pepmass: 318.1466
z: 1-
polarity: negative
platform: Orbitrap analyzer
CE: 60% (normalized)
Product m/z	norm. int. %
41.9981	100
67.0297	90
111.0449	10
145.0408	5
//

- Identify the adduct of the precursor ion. [M-H]-
- Which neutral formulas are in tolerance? C9H18F5N7 (-1.6 ppm), C16H21N3O4 (+2.1 ppm), C14H23F2N3OS (+2.8 ppm), C12H25F3NO3P (+4.6 ppm); 16 CHNOPSFCl formulas within 5 ppm
- Proposed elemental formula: C16H21N3O4
- Parent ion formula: C16H20N3O4-
- Any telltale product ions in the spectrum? 41.9981 = cyanate
- Functional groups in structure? amide; alcohol; methoxy; furan; imidazole
- Top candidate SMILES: COCc1ccc(C(=O)NC2CC(Cn3ccnc3)CC2O)o1
